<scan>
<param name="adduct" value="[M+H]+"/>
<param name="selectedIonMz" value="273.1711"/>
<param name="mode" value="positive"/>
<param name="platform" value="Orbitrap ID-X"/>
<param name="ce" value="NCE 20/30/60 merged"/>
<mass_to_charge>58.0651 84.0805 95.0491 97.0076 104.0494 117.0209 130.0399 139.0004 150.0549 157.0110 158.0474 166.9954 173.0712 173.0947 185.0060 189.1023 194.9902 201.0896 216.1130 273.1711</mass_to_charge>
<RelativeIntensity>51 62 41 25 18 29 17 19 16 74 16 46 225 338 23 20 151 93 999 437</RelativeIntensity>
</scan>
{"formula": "C15H20N4O", "fragments": "216.1130 C12H14N3O+; 173.0947 C10H11N3+; 173.0712 C10H9N2O+", "smiles": "COc1ccc2nc(N3CCN(C)CC3)c(C)nc2c1"}
